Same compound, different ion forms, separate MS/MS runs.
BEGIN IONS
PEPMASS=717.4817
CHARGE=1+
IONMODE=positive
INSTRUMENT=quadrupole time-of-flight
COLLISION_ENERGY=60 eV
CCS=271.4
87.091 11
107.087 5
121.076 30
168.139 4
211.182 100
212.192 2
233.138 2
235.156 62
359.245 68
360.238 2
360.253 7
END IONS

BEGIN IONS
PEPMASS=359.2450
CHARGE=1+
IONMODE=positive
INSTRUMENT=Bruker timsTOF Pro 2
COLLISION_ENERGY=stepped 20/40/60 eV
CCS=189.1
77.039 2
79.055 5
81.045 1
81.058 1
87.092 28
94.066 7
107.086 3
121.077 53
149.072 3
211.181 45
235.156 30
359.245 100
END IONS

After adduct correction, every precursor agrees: 358.2372 from 717.4817 as [2M+H]+, 358.2377 from 359.2450 as [M+H]+.
FORMULA	C20H30N4O2
FRAGMENTS	from the [2M+H]+ precursor, 359.245 C20H31N4O2+; 235.156 C12H19N4O+; 211.182 C12H23N2O+; 121.076 C7H9N2+; 87.091 C4H11N2+
SMILES	O=C(CCC1CCCC1)N1CCN(C(=O)C2CCc3[nH]ncc3C2)CC1
